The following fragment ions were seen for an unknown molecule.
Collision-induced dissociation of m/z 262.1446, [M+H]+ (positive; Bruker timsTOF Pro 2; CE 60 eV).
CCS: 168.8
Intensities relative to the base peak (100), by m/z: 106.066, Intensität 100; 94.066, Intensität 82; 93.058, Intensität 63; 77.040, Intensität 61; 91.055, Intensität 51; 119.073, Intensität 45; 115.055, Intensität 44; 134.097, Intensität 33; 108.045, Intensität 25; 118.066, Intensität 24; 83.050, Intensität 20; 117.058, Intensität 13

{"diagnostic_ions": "77.040 = phenyl", "formula": "C15H19NO3", "groups": "carboxylic acid, amide, benzene ring", "smiles": "CC1CC1C(=O)Nc1ccc(C(C)(C)C(=O)O)cc1"}
